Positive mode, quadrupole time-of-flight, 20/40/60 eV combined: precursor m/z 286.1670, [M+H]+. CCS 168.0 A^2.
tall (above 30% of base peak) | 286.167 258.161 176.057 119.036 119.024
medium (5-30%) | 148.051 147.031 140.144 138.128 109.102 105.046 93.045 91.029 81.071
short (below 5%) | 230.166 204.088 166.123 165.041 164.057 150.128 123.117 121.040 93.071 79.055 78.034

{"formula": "C15H19N5O", "rdbe": "9", "groups": "amide; pyridine; pyrrolidine", "smiles": "CC1(C)CN(C(=O)c2ccc3[nH]nnc3n2)C2CCCC21", "name": "3,3-dimethyl-1-{1H-[1,2,3]triazolo[4,5-b]pyridine-5-carbonyl}-octahydrocyclopenta[b]pyrrole"}
